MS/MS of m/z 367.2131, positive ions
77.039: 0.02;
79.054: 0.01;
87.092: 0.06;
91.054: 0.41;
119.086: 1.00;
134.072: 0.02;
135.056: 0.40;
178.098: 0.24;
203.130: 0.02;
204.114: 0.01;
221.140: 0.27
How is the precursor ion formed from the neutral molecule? [M+H]+. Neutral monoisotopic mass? 366.2056. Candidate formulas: C21H26N4O2 (+0.7 ppm), C16H26F4N4O (+4.2 ppm), C20H31ClN2O2 (-4.3 ppm); 40 CHNOPSFCl formulas within 10 ppm. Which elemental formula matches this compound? C21H26N4O2. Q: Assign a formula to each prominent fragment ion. 221.140 C11H17N4O+; 178.098 C9H12N3O+; 135.056 C7H7N2O+; 119.086 C9H11+; 87.092 C4H11N2+. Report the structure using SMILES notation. CC(C)(C(=O)N1CCN(C(=O)c2cc(C3CC3)[nH]n2)CC1)c1ccccc1. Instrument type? Bruker timsTOF Pro 2. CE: 40 eV. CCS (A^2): 193.3.
